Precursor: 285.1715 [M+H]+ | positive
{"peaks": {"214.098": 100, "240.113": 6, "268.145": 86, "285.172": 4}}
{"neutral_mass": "284.1637", "formula": "C16H20N4O", "fragments": "268.145 C16H18N3O+; 240.113 C14H14N3O+; 214.098 C12H12N3O+", "smiles": "COc1ccc(-c2ccnc(N3CCC(N)CC3)n2)cc1", "instrument": "Orbitrap ID-X", "collision_energy": "NCE 30"}
